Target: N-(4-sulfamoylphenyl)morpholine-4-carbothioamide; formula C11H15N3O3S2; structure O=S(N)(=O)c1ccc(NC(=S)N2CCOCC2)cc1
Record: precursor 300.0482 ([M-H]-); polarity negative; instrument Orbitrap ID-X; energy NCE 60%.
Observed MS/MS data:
#mass | I(rel) | annotation
149.0171 | 999 | C7H5N2S-
212.9789 | 706 | C7H5N2O2S2-
117.0452 | 531 | 
77.9649 | 345 | NO2S-
57.9751 | 333 | CNS-
78.9727 | 328 | HNO2S-
171.0226 | 230 | C6H7N2O2S-
115.0295 | 91 | 
196.0178 | 59 | 
131.0482 | 59 | 
92.0500 | 55 | C6H6N-
86.0605 | 53 | C4H8NO-
